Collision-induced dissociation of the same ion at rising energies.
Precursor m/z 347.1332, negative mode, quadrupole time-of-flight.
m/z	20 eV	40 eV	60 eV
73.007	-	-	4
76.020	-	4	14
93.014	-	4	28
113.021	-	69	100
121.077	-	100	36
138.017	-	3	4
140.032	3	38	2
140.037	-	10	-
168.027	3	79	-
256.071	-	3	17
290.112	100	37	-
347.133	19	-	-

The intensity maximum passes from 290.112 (C15H14F2N3O-) at low energy to 113.021 (C6H3F2-) at high energy.
What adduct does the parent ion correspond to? [M-H]-. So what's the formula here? C17H18F2N4O2. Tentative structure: CNC(=O)C(NC(=O)c1ccc(N(C)C)nc1)c1ccc(F)c(F)c1.
